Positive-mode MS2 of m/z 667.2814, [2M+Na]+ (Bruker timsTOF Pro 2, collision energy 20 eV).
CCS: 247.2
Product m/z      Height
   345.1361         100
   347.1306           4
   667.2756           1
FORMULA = C15H22N4O2S
